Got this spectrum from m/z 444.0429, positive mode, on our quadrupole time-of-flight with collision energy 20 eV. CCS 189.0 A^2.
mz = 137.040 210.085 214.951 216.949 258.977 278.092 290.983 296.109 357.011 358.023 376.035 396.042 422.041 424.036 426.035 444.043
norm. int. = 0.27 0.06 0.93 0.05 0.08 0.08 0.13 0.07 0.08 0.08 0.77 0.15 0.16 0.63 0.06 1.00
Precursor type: [M+H]+. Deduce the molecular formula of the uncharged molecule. C19H17BrF3NO3. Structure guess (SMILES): Cc1ccc(F)c(C(=O)N2CCOC(c3cccc(OC(F)F)c3)C2)c1Br. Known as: 4-(2-bromo-6-fluoro-3-methylbenzoyl)-2-[3-(difluoromethoxy)phenyl]morpholine.
